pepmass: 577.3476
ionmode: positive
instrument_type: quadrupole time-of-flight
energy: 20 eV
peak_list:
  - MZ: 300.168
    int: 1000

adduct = [2M+Na]+
neutral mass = 277.1790
formula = C15H23N3O2
fragments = 300.168 C15H23N3NaO2+
rdbe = 6
